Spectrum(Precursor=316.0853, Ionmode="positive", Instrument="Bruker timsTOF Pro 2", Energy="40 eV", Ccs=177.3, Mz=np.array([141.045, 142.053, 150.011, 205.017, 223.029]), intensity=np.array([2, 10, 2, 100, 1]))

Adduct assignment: [M+H-NH3]+. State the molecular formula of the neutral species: C16H17ClN4O2. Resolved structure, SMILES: NC(=O)C1(NC(=O)c2ccn(-c3ccccc3Cl)n2)CCCC1.
